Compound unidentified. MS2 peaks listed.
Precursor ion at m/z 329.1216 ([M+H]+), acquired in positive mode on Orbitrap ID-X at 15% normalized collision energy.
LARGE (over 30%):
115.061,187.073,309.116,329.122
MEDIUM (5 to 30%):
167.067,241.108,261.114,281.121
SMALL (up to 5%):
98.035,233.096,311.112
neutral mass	328.1147
fragments	309.116 C14H15F2N4O2+; 187.073 C10H10F3+; 115.061 C3H7N4O+
formula	C14H15F3N4O2
rdbe	8
smiles	CC(C)(C(=O)NCc1n[nH]c(=O)[nH]1)c1cccc(C(F)(F)F)c1
name	2-methyl-N-[(5-oxo-4,5-dihydro-1H-1,2,4-triazol-3-yl)methyl]-2-[3-(trifluoromethyl)phenyl]propanamide
